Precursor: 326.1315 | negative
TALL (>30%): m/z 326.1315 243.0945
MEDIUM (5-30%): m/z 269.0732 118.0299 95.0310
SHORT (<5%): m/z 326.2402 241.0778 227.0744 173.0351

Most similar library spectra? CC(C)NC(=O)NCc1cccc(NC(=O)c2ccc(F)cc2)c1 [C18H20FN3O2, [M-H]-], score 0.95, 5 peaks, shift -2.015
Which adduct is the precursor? [M-H]-
Molecular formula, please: C18H18FN3O2
Major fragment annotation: 269.0732 C15H10FN2O2-; 243.0945 C14H12FN2O-; 241.0778 C14H10FN2O-; 118.0299 C7H4NO-; 95.0310 C6H4F-
functional_groups: amide; urea; benzene ring; aryl fluoride
Elucidated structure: O=C(NCc1cccc(NC(=O)c2ccc(F)cc2)c1)NC1CC1
Which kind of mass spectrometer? Bruker timsTOF Pro 2
CE: 20/40/60 eV combined
Collision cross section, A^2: 180.1
